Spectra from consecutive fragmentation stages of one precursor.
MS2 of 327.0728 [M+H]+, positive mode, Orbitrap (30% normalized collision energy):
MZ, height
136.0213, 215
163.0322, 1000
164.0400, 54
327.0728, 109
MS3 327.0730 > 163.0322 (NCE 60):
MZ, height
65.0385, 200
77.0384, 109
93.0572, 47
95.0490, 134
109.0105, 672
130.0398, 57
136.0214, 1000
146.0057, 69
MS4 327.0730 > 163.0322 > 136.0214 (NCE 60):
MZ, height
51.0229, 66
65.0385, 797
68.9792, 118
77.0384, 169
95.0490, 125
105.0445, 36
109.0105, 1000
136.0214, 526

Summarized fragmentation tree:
C16H15N4S2+ -(C8H8N2S)-> C8H7N2S+ -(CHN)-> C7H6NS+
Assigned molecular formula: C16H14N4S2. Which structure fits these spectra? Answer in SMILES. c1ccc2c(c1)N=C(NNC1=Nc3ccccc3SC1)CS2. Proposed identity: 3-[2-(2H-1,4-benzothiazin-3-yl)hydrazino]-2H-1,4-benzothiazine.
